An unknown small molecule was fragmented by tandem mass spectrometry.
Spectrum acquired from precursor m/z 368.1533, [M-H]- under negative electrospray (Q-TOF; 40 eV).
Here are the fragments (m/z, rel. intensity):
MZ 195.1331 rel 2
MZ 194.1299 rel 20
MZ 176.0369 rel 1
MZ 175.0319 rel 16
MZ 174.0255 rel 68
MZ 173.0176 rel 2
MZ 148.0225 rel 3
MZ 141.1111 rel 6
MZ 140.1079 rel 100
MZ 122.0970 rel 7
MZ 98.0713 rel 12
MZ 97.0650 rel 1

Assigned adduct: [M-H]-. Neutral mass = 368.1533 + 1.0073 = 369.1606 Da.
Accurate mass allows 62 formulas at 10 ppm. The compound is C19H23N5OS (-4.8 ppm, 11 rings plus double bonds).
How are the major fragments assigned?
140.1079 C8H14NO-, loss of C11H8N4S
122.0970 C8H12N-, loss of C11H10N4OS
The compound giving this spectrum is N,N-dimethyl-1-[({6-phenylimidazo[2,1-b][1,3,4]thiadiazol-2-yl}amino)methyl]cyclopentane-1-carboxamide, C19H23N5OS, SMILES CN(C)C(=O)C1(CNc2nn3cc(-c4ccccc4)nc3s2)CCCC1.
